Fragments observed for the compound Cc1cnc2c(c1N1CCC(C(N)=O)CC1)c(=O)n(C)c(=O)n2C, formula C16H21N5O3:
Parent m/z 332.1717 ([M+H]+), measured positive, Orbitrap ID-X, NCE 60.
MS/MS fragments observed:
Peak m/z,intensity
297.135,62.7
285.135,14.9
233.103,100.0
221.103,28.5
220.095,13.8
206.092,42.5
149.071,62.4
122.060,21.5
95.049,45.4
82.065,22.5
69.070,13.3
67.054,50.1
